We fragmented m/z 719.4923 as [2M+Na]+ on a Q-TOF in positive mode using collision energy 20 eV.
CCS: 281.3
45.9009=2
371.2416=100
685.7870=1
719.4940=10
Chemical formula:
C19H32N4O2
Formula, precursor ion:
C38H64N8NaO4+
Fragment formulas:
371.2416 C19H32N4NaO2+
